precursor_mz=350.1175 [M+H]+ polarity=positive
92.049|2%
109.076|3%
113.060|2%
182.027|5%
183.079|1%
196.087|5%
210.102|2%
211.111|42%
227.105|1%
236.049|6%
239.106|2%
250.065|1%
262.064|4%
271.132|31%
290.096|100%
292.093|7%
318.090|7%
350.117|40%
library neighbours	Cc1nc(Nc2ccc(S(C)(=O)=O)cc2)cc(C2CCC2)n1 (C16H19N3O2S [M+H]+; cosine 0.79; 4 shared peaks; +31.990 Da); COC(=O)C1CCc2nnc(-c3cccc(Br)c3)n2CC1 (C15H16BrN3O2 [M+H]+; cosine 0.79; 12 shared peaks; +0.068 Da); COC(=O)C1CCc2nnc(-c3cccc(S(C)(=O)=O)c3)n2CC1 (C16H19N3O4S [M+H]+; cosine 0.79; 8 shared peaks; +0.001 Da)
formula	C16H19N3O4S
fragments	318.090 C15H16N3O3S+; 290.096 C14H16N3O2S+; 271.132 C15H17N3O2+; 236.049 C10H10N3O2S+; 196.087 C12H10N3+
smiles	O=S(C)(=O)c1ccc(-c2nnc3n2CCC(C(=O)OC)CC3)cc1
instrument	Bruker timsTOF Pro 2
collision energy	40 eV
ccs	187.6
